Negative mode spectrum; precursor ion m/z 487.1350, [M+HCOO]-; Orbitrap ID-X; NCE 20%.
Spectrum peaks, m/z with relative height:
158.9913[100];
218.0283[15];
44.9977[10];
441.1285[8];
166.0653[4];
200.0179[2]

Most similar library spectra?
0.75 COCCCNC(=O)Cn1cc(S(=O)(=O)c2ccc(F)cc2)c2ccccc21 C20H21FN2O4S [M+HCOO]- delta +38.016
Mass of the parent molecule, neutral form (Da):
442.1363
Assigned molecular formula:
C23H23FN2O4S
Determine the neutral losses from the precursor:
CH2O2 (formic acid from the adduct) to 441.1285
What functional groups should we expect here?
alcohol, sulfonamide, benzene ring, indole, aryl fluoride
Proposed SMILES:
O=S(=O)(c1ccc(F)cc1)N(CCO)CC(O)Cn1c2ccccc2c2ccccc21
